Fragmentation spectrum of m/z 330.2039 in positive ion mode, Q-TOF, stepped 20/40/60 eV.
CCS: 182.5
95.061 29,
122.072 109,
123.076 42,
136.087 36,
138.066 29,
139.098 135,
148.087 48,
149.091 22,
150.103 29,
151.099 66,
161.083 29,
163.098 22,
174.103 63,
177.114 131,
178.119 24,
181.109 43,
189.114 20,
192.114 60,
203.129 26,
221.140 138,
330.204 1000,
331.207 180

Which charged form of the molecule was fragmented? [M+H]+. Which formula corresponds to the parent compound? C16H23N7O. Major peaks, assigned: 221.140 C11H17N4O+; 177.114 C9H13N4+; 151.099 C7H11N4+; 139.098 C6H11N4+; 122.072 C6H8N3+. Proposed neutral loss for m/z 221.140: C5H7N3. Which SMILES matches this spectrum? CN(C)c1nccc(NCC2CCC(c3nc(C4CC4)n[nH]3)O2)n1.
